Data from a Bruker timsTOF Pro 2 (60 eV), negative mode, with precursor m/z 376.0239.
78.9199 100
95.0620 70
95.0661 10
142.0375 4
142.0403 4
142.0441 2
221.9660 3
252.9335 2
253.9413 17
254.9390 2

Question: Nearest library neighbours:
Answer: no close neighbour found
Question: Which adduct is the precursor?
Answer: [M-H]-
Question: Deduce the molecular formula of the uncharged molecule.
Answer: C15H16BrN5S
Question: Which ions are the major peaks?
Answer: 253.9413 C8H5BrN3S-, 95.0620 C5H7N2-, 78.9199 Br-
Question: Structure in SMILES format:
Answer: Cc1cc(C)n(CCSc2nnc(-c3ccccc3Br)[nH]2)n1
